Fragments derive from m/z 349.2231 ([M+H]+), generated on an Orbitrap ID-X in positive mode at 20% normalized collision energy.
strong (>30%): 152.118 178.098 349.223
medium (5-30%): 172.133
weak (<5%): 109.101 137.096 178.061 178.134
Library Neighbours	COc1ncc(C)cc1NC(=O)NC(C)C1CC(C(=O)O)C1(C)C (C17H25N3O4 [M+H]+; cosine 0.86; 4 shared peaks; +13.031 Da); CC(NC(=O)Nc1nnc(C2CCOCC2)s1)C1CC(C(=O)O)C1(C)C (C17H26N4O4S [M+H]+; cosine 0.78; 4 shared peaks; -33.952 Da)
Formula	C18H28N4O3
Rdbe	7
Smiles	Cc1ccc(NC(=O)NC(C)C2CC(C(=O)O)C2(C)C)c(N(C)C)n1
